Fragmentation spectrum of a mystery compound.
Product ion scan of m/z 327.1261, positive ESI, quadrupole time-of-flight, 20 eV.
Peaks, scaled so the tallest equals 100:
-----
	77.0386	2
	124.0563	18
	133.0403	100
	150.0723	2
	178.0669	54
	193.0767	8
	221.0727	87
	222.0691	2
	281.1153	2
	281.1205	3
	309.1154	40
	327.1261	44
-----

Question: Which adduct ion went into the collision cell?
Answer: [M+H]+
Question: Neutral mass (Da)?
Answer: 326.1179
Question: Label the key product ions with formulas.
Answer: 309.1154 C17H14FN4O+, 221.0727 C11H10FN2O2+, 178.0669 C10H9FNO+
Question: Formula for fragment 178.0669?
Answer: C10H9FNO+
Question: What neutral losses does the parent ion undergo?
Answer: H2O (water) to 309.1154
Question: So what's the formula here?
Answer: C17H15FN4O2
Question: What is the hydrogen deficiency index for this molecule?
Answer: 12
Question: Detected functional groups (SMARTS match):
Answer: amide, lactam, nitrile, benzene ring, aryl fluoride
Question: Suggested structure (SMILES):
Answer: C1(=O)C(NC(=O)c2cc(C#N)cn2C)CCN1c1ccccc1F
